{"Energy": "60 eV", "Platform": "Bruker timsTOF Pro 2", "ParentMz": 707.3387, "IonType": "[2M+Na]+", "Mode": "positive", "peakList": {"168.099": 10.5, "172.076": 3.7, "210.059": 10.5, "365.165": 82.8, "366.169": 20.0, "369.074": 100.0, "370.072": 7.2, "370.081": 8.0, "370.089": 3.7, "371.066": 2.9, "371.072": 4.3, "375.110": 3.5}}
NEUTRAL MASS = 342.1755
FORMULA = C17H24F2N2O3
GROUPS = alcohol; urea; benzene ring; morpholine; aryl fluoride
SMILES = C(NC(=O)N1CCOCC1CC(C)O)C(C)c1ccc(F)cc1F
